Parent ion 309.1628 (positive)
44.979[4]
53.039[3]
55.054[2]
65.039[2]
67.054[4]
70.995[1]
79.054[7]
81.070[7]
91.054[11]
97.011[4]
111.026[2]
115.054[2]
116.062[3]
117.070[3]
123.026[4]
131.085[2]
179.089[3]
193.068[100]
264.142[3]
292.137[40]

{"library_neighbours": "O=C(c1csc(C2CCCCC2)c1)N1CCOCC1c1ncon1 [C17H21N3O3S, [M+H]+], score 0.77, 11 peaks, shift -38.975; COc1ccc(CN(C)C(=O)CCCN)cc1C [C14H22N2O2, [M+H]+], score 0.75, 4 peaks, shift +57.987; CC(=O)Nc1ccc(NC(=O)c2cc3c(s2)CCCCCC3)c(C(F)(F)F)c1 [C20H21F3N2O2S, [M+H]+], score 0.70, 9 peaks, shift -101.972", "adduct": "[M+H]+", "formula": "C16H24N2O2S", "groups": "amide; thiophene", "smiles": "CC(C)N(CC(N)=O)C(=O)c1csc(C2CCCCC2)c1", "instrument": "Orbitrap ID-X, MSn scans merged into one pseudo-MS2", "collision_energy": "stepped or merged NCE 15/20/40/60"}
